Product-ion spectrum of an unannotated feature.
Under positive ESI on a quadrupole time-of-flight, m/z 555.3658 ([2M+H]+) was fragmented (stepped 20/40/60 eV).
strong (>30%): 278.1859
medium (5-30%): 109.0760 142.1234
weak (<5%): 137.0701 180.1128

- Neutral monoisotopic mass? 277.1790
- The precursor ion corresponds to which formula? C30H47N6O4+
- List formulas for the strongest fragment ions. 278.1859 C15H24N3O2+; 142.1234 C8H16NO+; 109.0760 C6H9N2+
- Peak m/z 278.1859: C15H24N3O2+
- Assigned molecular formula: C15H23N3O2
- Unsaturation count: 6
- Which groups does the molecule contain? amide; morpholine; pyrazole
- Elucidated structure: Cc1n[nH]c(C)c1CC(=O)N1CCOCC1C1CCC1
- Chemical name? 1-(3-cyclobutylmorpholin-4-yl)-2-(3,5-dimethyl-1H-pyrazol-4-yl)ethan-1-one
